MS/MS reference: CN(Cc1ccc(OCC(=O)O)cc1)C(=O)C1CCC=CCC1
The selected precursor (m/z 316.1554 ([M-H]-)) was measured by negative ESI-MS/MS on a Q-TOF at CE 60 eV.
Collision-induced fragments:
"98.060","8" C5H8NO-;"107.049","32" C7H7O-;"132.047","3" C8H6NO-;"150.094","17" C9H12NO-;"152.108","100" C9H14NO-;"152.122","13"
Ion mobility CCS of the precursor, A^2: 187.9
